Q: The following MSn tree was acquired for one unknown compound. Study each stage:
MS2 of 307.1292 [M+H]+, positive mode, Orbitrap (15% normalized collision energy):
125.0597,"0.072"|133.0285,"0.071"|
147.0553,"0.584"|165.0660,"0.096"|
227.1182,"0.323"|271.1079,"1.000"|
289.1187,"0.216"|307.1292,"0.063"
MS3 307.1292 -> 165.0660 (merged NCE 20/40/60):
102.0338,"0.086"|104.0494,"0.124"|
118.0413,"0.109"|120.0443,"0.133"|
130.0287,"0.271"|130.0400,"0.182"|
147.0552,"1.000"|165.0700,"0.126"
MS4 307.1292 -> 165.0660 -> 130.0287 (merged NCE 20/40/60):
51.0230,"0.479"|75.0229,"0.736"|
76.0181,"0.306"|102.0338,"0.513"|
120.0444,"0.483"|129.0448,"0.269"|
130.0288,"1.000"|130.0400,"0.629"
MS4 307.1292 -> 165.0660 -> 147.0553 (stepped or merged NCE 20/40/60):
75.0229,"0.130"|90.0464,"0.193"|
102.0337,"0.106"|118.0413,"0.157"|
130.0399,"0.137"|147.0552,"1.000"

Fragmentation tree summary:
C15H19N2O5+ -(C7H10O3)-> C8H9N2O2+ -(H5NO)-> C8H4NO+
C15H19N2O5+ -(C7H10O3)-> C8H9N2O2+ -(H2O)-> C8H7N2O+
formula: C15H18N2O5
class: Benzenoids > Benzene and substituted derivatives > Benzoic acids and derivatives
smiles: O=C(O)CCCCCC(=O)NN=Cc1ccccc1C(=O)O
name: IDE1
